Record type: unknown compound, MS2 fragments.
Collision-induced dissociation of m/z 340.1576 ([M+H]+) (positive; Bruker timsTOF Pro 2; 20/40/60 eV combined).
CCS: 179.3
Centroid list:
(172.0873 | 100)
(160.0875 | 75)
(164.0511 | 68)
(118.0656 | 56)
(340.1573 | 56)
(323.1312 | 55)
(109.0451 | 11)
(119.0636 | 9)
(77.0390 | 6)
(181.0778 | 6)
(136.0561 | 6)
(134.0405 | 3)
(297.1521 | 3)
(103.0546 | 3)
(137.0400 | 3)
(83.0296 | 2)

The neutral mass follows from [M+H]+ as 340.1576 - 1.0073 = 339.1503 Da.
Mass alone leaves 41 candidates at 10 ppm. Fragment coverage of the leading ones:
C15H19F2N5O2 -1.1 ppm, 84%
C18H18FN5O +2.3 ppm, 98%
C16H23FN3O2P -2.6 ppm, 84%
Most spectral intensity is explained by C18H18FN5O; it sits at +2.3 ppm with RDBE 12.
Here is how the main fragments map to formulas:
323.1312 C18H16FN4O+, loss of ammonia (H3N)
172.0873 C10H10N3+, loss of C8H9FN2O
164.0511 C9H7FNO+, loss of C9H12N4
118.0656 C8H8N+, loss of C10H11FN4O
109.0451 C7H6F+, loss of C11H13N5O; fluorobenzyl
Substructure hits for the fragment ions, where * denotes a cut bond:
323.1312 *C(=O)c1cc(F)c(C)cc1NCc1nnc(-c2ccccc2)n1C
172.0873 *Cc1nnc(-c2ccccc2)n1C
164.0511 *CNc1cc(C)c(F)cc1C(*)=O
109.0451 *c1cc(C)c(F)cc1*
Identified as 5-fluoro-4-methyl-2-{[(4-methyl-5-phenyl-4H-1,2,4-triazol-3-yl)methyl]amino}benzamide (C18H18FN5O); SMILES: n1(C)c(CNc2cc(C)c(F)cc2C(N)=O)nnc1-c1ccccc1
